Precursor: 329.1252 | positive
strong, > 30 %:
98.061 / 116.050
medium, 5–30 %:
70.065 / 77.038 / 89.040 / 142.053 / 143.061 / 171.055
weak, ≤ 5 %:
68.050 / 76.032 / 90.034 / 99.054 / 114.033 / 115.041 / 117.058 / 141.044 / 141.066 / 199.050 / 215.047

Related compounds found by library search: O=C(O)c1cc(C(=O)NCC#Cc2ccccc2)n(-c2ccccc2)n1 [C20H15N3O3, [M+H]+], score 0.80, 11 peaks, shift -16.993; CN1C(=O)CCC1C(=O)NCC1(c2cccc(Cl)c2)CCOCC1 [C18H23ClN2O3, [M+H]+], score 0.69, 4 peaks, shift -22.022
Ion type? [M+H]+
Exact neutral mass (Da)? 328.1172
Chemical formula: C16H16N4O4
Top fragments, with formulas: 171.055 C10H7N2O+, 142.053 C9H6N2+, 98.061 C5H8NO+, 77.038 C6H5+, 70.065 C4H8N+
What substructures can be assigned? carboxylic acid, amide, lactam, benzene ring, pyrazole
Inferred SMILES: CN1CC(NC(=O)c2cc(C(=O)O)nn2-c2ccccc2)CC1=O
MS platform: Bruker timsTOF Pro 2
Which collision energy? 60 eV
Collision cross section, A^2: 184.1
